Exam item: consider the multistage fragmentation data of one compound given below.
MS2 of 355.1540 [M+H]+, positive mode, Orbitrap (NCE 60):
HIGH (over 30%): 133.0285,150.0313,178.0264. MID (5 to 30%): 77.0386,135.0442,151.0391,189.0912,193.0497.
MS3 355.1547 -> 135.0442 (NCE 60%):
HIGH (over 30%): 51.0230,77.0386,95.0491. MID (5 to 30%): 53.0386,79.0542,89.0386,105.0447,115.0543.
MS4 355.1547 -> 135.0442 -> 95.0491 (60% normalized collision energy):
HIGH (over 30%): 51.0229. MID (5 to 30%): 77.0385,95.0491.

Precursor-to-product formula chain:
C21H23O5+ -(C13H16O3)-> C8H7O2+ -(C2O)-> C6H7O+
Molecular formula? C21H22O5
What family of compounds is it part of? Phenylpropanoids and polyketides > Linear 1,3-diarylpropanoids > Chalcones and dihydrochalcones
npclassifier: Shikimates and Phenylpropanoids > Flavonoids > Chalcones
State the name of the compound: Licochalcone D
SMILES: COc1c(C=CC(=O)c2ccc(O)c(CC=C(C)C)c2)ccc(O)c1O
